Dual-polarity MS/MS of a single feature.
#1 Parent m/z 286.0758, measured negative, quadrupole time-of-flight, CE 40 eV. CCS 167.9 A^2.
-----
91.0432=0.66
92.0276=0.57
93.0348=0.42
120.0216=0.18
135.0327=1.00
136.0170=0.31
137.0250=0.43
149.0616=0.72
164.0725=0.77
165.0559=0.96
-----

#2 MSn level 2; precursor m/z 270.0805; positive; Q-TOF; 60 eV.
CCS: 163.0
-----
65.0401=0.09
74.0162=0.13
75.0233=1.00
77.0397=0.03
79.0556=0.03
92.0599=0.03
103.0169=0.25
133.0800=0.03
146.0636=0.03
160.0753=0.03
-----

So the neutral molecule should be 287.0831 from 286.0758 as [M-H]-; 287.0838 from 270.0805 as [M+H-H2O]+.
What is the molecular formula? C12H17NO5S
Main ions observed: from the [M-H]- precursor, 149.0616 C9H9O2-; 120.0216 C7H4O2-; 93.0348 C6H5O-; 92.0276 C6H4O-
In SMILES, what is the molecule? C(C)OC(=O)c1ccc(S(=O)(=O)NC(C)CO)cc1
